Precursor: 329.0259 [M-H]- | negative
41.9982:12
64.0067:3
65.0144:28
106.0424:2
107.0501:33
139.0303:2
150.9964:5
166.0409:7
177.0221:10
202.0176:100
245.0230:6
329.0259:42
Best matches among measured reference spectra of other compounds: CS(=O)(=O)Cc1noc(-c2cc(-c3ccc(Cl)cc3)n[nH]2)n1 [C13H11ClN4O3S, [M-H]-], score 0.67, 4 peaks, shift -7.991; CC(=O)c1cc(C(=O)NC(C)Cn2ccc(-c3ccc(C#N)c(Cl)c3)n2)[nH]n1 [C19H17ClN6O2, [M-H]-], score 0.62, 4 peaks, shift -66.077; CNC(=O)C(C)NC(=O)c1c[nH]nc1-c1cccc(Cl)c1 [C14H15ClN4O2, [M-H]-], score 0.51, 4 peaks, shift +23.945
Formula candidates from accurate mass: C11H16ClFO6S (-2.5 ppm), C15H11ClN4OS (-3.1 ppm), C8H10F4N6S2 (-3.9 ppm), C10H8F2N6O3S (-4.5 ppm); 52 CHNOPSFCl formulas within 5 ppm
Best-fit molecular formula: C15H11ClN4OS
Class-specific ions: 41.9982 = cyanate
Resolved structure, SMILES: O=C(NN=Cc1cn[nH]c1-c1ccc(Cl)cc1)c1cccs1
Instrument: Orbitrap ID-X, MSn scans merged into one pseudo-MS2
Collision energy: stepped or merged NCE 20/30/40/60
